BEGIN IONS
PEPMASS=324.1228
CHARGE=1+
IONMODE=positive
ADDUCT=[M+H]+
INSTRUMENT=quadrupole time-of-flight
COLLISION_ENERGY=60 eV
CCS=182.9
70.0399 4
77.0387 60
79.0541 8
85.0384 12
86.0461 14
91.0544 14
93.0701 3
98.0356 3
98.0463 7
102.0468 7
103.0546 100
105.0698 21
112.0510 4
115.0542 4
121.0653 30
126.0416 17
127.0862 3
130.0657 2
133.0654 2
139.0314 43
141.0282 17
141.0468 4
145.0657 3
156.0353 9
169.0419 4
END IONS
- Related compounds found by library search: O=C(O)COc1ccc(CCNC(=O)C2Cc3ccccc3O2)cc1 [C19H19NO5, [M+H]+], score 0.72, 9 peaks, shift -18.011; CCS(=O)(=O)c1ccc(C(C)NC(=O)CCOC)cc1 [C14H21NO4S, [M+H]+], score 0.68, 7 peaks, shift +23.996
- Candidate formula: C14H18ClN5O2
- Unsaturation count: 8
- Annotation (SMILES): CCCn1nnc(NC(=O)COc2cc(C)c(Cl)c(C)c2)n1
